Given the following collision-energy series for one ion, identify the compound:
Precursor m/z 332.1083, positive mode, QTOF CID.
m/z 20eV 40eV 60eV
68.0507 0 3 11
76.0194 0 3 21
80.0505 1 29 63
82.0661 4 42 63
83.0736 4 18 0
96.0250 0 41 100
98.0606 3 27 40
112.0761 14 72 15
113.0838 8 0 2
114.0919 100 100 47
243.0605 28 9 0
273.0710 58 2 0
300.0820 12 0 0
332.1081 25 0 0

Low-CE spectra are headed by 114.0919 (C6H12NO+); high-CE spectra are headed by 96.0250 (C5H3FN+).
Adduct: [M+H]+
Fragments: 300.0820 C12H15FN3O3S+; 273.0710 C11H14FN2O3S+; 243.0605 C10H12FN2O2S+; 114.0919 C6H12NO+; 112.0761 C6H10NO+; 98.0606 C5H8NO+; 96.0250 C5H3FN+; 83.0736 C5H9N+
Formula: C13H18FN3O4S
Smiles: CNC(=O)C1(COC)CCCN1S(=O)(=O)c1cncc(F)c1
